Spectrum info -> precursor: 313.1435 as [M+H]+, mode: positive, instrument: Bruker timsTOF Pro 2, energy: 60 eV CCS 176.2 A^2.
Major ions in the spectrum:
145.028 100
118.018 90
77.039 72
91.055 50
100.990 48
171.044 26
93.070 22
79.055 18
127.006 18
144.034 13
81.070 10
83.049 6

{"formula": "C14H21ClN4O2", "smiles": "CCOC1CC(Nc2ncnc(N)c2Cl)C12CCOCC2", "name": "5-chloro-N4-{3-ethoxy-7-oxaspiro[3.5]nonan-1-yl}pyrimidine-4,6-diamine"}
